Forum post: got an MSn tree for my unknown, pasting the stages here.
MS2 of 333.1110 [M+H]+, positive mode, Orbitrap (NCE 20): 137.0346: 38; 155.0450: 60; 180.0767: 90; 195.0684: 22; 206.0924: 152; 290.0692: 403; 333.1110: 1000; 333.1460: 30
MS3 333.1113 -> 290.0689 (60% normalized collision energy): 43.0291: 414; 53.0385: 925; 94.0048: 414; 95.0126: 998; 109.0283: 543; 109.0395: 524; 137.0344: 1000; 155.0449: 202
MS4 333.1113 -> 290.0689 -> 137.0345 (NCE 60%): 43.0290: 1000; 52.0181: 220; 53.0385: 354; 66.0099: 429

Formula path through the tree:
C16H18ClN4O2+ -(C2H5N)-> C14H13ClN3O2+ -(C8H8ClN)-> C6H5N2O2+
Q: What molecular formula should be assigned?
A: C16H17ClN4O2
Q: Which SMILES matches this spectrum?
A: Cn1nc(C(=O)N2CCN(c3ccccc3Cl)CC2)ccc1=O
